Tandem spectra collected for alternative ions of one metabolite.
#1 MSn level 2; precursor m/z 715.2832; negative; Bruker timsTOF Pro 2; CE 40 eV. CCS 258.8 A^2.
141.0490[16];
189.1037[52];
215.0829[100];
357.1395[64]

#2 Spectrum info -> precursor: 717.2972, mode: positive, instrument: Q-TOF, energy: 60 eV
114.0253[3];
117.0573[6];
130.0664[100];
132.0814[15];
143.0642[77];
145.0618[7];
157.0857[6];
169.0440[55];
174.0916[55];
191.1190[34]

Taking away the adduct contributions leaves 358.1452 from 715.2832 as [2M-H]-, 358.1450 from 717.2972 as [2M+H]+.
Formula: C18H22N4O2S
Fragments: from the [2M-H]- precursor, 215.0829 C12H11N2O2-, 189.1037 C11H13N2O-, 141.0490 C6H9N2S-
Smiles: CCCc1cnc(NC(=O)NC(CO)Cc2c[nH]c3ccccc23)s1
